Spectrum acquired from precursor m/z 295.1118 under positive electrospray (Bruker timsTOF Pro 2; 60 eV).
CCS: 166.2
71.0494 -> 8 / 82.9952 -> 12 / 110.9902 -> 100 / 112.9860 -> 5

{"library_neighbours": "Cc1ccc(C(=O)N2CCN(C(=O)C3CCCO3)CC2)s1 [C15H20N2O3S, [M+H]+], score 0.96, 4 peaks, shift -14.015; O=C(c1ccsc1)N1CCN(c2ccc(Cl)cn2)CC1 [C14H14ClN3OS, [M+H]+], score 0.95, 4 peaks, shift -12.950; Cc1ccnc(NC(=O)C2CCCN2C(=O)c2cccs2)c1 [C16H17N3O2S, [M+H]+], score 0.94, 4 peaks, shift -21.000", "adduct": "[M+H]+", "candidate_formulas": "C14H18N2O3S (+2.4 ppm), C11H16F6O2 (-3.1 ppm), C11H16F2N2O5 (+6.1 ppm); 38 CHNOPSFCl formulas within 10 ppm", "formula": "C14H18N2O3S", "groups": "amide, piperazine, thiophene", "smiles": "O=C(c1cccs1)N1CCN(C(=O)C2CCCO2)CC1"}
